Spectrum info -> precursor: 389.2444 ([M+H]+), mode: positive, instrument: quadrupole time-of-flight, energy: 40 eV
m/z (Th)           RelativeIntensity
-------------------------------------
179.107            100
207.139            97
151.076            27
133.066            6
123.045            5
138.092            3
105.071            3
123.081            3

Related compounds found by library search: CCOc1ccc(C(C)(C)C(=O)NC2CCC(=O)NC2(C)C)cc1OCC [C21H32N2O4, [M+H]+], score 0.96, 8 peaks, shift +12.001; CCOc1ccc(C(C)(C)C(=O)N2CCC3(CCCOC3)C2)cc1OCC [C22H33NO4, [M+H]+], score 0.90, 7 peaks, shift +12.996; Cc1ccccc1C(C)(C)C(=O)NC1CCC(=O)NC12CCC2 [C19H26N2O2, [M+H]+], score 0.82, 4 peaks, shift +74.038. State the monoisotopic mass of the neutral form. 388.2362. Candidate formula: C22H32N2O4. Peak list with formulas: 207.139 C13H19O2+; 179.107 C11H15O2+; 151.076 C9H11O2+. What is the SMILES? CCOc1ccc(C(C)(C)C(=O)NC2CCC(=O)NC23CCC3)cc1OCC.
